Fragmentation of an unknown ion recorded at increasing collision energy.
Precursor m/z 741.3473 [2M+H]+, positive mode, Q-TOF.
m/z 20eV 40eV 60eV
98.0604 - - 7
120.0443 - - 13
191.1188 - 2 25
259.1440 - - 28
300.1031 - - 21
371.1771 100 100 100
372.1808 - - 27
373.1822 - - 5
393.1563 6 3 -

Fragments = 300.1031 C17H15FNO3+; 259.1440 C15H19N2O2+; 120.0443 C7H6NO+
Formula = C21H23FN2O3
Smiles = O=C(CCCOc1ccc(F)cc1)Nc1ccc(C(=O)N2CCCC2)cc1
Name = 4-(4-fluorophenoxy)-N-[4-(pyrrolidine-1-carbonyl)phenyl]butanamide
